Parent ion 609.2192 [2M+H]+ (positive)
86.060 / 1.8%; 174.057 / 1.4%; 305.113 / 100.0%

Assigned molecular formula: C15H16N2O5. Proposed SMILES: COc1ccc2[nH]c(C(=O)N3CCOC(C(=O)O)C3)cc2c1. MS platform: Bruker timsTOF Pro 2. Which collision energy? 20 eV. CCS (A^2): 219.4.
